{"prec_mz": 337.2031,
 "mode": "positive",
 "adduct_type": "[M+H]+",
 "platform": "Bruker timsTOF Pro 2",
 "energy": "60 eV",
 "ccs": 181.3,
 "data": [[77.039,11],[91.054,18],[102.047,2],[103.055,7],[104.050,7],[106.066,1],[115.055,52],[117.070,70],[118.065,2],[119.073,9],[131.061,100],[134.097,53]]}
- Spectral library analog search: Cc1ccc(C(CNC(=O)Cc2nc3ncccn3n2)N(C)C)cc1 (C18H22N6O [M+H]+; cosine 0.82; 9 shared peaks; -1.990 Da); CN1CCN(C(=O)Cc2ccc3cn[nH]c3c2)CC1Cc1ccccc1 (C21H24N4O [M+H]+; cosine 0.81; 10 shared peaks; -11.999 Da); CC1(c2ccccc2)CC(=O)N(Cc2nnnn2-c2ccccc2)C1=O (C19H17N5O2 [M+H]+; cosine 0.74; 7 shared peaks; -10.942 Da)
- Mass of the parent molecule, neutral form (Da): 336.1950
- what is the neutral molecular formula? C20H24N4O
- Annotated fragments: 134.097 C9H12N+, 131.061 C8H7N2+, 119.073 C8H9N+, 117.070 C9H9+, 115.055 C9H7+, 103.055 C8H7+, 91.054 C7H7+, 77.039 C6H5+
- SMILES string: c1cccc(C(C(C)NC(=O)Cc2ccc3cn[nH]c3c2)N(C)C)c1
